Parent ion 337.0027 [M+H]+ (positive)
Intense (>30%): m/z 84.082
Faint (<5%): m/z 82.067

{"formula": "C11H14BrFN2O2S", "precursor_ion": "C11H15BrFN2O2S+", "diagnostic_ions": "84.082 = tetrahydropyridinium (piperidine type)", "name": "5-bromo-2-fluoro-N-(piperidin-3-yl)benzene-1-sulfonamide", "smiles": "O=S(=O)(NC1CCCNC1)c1cc(Br)ccc1F", "instrument": "Bruker timsTOF Pro 2", "collision_energy": "40 eV", "ccs": "166.5"}
